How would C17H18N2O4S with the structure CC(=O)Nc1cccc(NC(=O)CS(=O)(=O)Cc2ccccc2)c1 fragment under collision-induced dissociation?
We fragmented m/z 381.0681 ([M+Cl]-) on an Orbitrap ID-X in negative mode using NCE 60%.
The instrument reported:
>30%: 175.0503 [C9H7N2O2-],63.9618 [O2S-],133.0399 [C7H5N2O-] | 5-30%: 103.9566 [C2O3S-],79.9566 [O3S-] | <5%: 77.9774 [CH2O2S-],195.0114 [C9H7O3S-],105.0703,169.0317 [C8H9O2S-],149.0716 [C8H9N2O-]
